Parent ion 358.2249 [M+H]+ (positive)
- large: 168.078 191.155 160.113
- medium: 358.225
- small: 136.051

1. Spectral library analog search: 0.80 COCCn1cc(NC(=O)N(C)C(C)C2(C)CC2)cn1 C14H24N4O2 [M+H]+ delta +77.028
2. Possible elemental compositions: C13H33Cl2N7 (+0.5 ppm), C19H27N5O2 (+3.2 ppm), C14H27F4N5O (+6.9 ppm); 28 CHNOPSFCl formulas within 10 ppm
3. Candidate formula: C19H27N5O2
4. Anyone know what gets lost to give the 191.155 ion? C7H9N3O2
5. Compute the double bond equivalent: 9
6. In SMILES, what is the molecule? COCCn1ccc(NC(=O)N(C)C2CCCN(c3ccccc3)C2)n1
7. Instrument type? Bruker timsTOF Pro 2
8. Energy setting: 20 eV
9. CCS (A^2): 191.5
